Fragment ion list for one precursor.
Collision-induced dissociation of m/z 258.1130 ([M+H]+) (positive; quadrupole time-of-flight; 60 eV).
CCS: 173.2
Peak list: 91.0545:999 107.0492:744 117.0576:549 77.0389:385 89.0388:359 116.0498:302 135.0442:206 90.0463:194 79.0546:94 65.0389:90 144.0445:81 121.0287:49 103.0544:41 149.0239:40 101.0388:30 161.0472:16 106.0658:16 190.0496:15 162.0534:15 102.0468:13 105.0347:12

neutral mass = 257.1052
precursor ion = C15H16NO3+
fragments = 117.0576 C8H7N+, 116.0498 C8H6N+, 107.0492 C7H7O+, 89.0388 C7H5+, 77.0389 C6H5+
formula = C15H15NO3
smiles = CC1(OC(=O)c2ccc(-c3cnco3)cc2)CCC1
